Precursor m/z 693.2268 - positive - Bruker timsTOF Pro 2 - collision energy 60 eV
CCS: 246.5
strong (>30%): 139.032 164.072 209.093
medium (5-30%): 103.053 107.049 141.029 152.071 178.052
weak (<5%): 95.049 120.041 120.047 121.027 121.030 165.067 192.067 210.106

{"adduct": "[2M+H]+", "neutral_mass": "346.1084", "formula": "C18H19ClN2O3", "fragments": "164.072 C9H10NO2+, 152.071 C8H10NO2+, 139.032 C8H8Cl+, 121.030 C7H5O2+, 107.049 C7H7O+, 103.053 C8H7+", "smiles": "CNC(=O)c1ccc(OCC(=O)NC(C)c2ccccc2Cl)cc1", "name": "4-({[1-(2-chlorophenyl)ethyl]carbamoyl}methoxy)-N-methylbenzamide"}
